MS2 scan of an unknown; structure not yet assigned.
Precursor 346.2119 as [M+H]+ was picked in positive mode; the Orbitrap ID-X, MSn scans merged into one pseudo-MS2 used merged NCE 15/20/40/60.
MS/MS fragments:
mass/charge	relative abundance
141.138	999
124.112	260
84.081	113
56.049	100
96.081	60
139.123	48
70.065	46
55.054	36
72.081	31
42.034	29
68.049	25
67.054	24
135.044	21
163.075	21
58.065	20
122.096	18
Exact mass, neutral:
345.2052
Elemental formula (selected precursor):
C19H28N3O3+
Determine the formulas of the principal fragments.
141.138 C8H17N2+, 124.112 C8H14N+, 84.081 C5H10N+
Which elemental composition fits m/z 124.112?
C8H14N+
Loss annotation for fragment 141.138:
C11H11NO3
Is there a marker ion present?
70.065 = pyrrolinium (proline/pyrrolidine immonium)
Chemical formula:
C19H27N3O3
How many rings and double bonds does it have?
8
Structural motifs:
tertiary amine, urea, benzene ring, piperazine, pyrrolidine
Write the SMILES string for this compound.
CC1CN2CCCC2CN1C(=O)NCc1ccc2c(c1)OCCCO2
Name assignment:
N-[(3,4-dihydro-2H-1,5-benzodioxepin-7-yl)methyl]-3-methyl-octahydropyrrolo[1,2-a]pyrazine-2-carboxamide
